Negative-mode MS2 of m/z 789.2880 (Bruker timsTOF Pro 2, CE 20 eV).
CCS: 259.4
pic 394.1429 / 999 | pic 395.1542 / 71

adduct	[2M-H]-
formula	C21H21N3O5
rdbe	13
